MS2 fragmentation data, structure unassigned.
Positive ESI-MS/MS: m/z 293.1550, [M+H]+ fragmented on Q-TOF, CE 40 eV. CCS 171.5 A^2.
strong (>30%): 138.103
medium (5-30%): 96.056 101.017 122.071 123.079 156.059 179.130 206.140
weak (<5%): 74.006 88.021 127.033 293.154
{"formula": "C13H20N6S", "groups": "aniline nitrogen", "smiles": "CCc1nsc(N2CCn3c(C(C)C)nnc3C2C)n1"}
